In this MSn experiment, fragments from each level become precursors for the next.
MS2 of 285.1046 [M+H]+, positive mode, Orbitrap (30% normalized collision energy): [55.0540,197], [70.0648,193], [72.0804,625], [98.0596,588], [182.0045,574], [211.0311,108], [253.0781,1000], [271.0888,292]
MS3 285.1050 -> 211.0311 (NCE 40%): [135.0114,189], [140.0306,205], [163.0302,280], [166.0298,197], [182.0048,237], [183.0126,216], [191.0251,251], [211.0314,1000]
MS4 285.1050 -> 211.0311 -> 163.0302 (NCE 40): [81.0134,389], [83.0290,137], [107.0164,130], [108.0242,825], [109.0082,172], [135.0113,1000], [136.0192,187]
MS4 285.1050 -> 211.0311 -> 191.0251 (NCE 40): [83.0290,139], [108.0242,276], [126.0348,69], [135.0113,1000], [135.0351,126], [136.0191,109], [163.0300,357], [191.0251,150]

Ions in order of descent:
C13H15F2N2O3+ -(C4H10O)-> C9H5F2N2O2+ -(CHFO)-> C8H4FN2O+
C13H15F2N2O3+ -(C4H10O)-> C9H5F2N2O2+ -(FH)-> C9H4FN2O2+
FORMULA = C13H14F2N2O3
SMILES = COC(=O)c1c(F)ccc(NC(=O)N2CCCC2)c1F
